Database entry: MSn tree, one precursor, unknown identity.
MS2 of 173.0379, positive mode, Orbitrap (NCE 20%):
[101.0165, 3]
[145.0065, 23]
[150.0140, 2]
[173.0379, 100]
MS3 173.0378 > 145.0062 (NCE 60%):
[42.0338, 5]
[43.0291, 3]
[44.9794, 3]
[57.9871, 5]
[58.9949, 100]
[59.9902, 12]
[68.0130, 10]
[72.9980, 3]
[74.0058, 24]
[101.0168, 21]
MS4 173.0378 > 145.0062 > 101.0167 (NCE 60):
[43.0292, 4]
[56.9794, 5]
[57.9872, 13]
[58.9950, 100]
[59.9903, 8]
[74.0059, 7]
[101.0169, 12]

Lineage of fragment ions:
C6H9N2O2S+ -(C2H4)-> C4H5N2O2S+ -(CO2)-> C3H5N2S+
ADDUCT	[M+H]+
FORMULA	C6H8N2O2S
SMILES	CCNc1ncc(C(=O)O)s1
